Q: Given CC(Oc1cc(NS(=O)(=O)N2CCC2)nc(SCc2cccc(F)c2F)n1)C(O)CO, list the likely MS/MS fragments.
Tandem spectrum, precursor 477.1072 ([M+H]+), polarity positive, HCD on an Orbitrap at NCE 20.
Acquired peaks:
strong (>30%): 58.065 [C3H8N+] 389.055 [C14H15F2N4O3S2+]
medium (5-30%): 477.107 [C18H23F2N4O5S2+]
